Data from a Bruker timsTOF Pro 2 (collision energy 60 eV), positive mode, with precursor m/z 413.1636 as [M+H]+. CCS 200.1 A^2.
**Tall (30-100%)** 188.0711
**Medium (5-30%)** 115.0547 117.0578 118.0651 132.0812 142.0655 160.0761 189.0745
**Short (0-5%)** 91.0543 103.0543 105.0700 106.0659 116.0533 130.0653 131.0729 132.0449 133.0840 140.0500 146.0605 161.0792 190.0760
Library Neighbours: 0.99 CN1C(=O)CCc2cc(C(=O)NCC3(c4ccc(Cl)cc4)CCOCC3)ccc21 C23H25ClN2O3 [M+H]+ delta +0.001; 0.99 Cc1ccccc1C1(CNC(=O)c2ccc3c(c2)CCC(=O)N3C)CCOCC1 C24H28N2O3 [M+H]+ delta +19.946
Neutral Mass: 412.1554
Formula: C23H25ClN2O3
Precursor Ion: C23H26ClN2O3+
Fragments: 188.0711 C11H10NO2+; 160.0761 C10H10NO+; 142.0655 C10H8N+; 132.0812 C9H10N+; 117.0578 C8H7N+
Smiles: CN1C(=O)CCc2cc(C(=O)NCC3(c4ccccc4Cl)CCOCC3)ccc21
